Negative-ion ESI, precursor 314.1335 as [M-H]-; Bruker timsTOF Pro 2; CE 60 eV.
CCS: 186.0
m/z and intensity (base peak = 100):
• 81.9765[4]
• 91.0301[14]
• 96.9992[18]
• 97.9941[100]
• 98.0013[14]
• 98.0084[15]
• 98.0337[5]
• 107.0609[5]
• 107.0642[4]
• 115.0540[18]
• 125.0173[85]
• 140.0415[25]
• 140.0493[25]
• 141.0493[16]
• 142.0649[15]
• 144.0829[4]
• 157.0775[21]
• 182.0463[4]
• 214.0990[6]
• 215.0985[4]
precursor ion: C17H20N3OS-
fragments: 140.0415 C6H8N2S-, 125.0173 C5H5N2S-, 97.9941 C3H2N2S-
formula: C17H21N3OS
smiles: CC(C)c1cnc(NC(=O)N(C)C2CCc3ccccc32)s1
name: 1-(2,3-dihydro-1H-inden-1-yl)-1-methyl-3-[5-(propan-2-yl)-1,3-thiazol-2-yl]urea
